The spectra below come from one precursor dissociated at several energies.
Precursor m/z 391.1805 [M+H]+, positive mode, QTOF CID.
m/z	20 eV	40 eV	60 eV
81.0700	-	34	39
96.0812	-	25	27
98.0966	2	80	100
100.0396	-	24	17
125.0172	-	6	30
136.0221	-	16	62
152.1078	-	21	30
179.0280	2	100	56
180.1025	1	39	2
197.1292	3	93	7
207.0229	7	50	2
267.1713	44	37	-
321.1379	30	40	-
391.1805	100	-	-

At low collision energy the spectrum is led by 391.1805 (C19H27N4O3S+); at high energy, 98.0966 (C6H12N+) takes over.
Formula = C19H26N4O3S
Smiles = CCCC(=O)NCC1CCCN(C(=O)CCc2nc(-c3ccsc3)no2)C1
